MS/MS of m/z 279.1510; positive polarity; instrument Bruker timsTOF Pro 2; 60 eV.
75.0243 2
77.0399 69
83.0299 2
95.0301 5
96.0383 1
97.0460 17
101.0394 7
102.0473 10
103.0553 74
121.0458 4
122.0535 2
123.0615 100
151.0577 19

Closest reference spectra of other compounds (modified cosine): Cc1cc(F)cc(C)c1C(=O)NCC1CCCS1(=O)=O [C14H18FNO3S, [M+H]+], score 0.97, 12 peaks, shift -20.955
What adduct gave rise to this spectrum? [M+H]+
Which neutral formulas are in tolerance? C8H19FN8S (-0.1 ppm), C15H19FN2O2 (+2.4 ppm), C15H22N2OS (-5.6 ppm), C18H18N2O (+6.5 ppm); 14 CHNOPSFCl formulas within 10 ppm
Which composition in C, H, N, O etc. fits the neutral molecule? C15H19FN2O2
Molecular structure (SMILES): Cc1cc(C(=O)N2CC(C)C(C(N)=O)C2)cc(C)c1F
